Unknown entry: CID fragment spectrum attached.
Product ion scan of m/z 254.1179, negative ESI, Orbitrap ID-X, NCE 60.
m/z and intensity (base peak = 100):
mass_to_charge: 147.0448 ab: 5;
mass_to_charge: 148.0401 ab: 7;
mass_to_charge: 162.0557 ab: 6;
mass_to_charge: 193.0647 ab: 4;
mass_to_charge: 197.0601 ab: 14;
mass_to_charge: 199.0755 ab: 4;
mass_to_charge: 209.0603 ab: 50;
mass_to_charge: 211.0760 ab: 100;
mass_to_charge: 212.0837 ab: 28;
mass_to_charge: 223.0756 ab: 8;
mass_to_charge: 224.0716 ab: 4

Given [M-H]-, one obtains M = 254.1179 + 1.0073 = 255.1252 Da.
My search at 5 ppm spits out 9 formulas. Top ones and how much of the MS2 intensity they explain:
C6H15F2N7O2 -1.4 ppm, 98%
C16H17NO2 -2.9 ppm, 98%
C7H19FN5O2P -3.4 ppm, 96%
Equal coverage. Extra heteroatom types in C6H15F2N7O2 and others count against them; C16H17NO2 stands (-2.9 ppm, RDBE 9).
Top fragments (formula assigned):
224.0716 C14H10NO2-, loss of C2H6
223.0756 C15H11O2-, loss of CH5N
212.0837 C14H12O2-, loss of C2H4N
211.0760 C14H11O2-, loss of C2H5N
209.0603 C14H9O2-, loss of C2H7N
197.0601 C13H9O2-, loss of C3H7N
162.0557 C9H8NO2-, loss of C7H8
148.0401 C8H6NO2-, loss of C8H10
147.0448 C9H7O2-, loss of C7H9N
Pieces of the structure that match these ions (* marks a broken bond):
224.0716 *NCC(c1ccccc1)c1cc(O)c(O)cc1*
197.0601 *c1cc(O)c(O)cc1C(*)c1ccccc1
162.0557 *CNCCc1cc(O)c(O)cc1*
148.0401 *NCCc1cc(O)c(O)cc1*
So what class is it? Benzazepines
The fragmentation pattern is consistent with N1CCc2cc(O)c(O)cc2C(c2ccccc2)C1, formula C16H17NO2.
